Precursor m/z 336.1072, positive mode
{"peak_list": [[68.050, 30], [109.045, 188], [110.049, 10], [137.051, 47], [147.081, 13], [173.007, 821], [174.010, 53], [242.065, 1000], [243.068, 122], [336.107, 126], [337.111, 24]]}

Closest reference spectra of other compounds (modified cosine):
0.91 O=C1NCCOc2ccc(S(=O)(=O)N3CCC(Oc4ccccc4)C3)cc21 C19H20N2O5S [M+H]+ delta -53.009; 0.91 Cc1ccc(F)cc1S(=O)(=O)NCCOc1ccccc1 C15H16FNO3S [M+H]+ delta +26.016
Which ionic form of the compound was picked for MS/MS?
[M+H]+
Which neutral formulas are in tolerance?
C10H24ClFN3O2PS (-0.1 ppm), C16H17NO7 (-1.7 ppm), C17H18FNO3S (+2.3 ppm), C14H16F3NO5 (+5.6 ppm), C11H21Cl2F2N3O2 (+6.1 ppm); 71 CHNOPSFCl formulas within 10 ppm
Molecular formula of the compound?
C17H18FNO3S
Structurally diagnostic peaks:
109.045 = fluorobenzyl
Suggested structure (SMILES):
Cc1ccc(S(=O)(=O)N2CCC(Oc3ccccc3)C2)cc1F
Instrument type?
Bruker timsTOF Pro 2
Collision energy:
20 eV
Collision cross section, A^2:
174.5
